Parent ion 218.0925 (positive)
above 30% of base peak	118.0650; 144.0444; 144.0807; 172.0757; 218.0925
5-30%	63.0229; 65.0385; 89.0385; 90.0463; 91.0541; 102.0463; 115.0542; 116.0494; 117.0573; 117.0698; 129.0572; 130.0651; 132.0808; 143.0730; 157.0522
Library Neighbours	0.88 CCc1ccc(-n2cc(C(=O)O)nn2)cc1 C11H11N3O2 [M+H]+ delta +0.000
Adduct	[M+H]+
Neutral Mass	217.0851
Formula	C11H11N3O2
Smiles	CCc1ccccc1-n1cc(C(=O)O)nn1
Instrument	Orbitrap ID-X, MSn scans merged into one pseudo-MS2
Collision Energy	NCE 15/20/30/40/60 merged
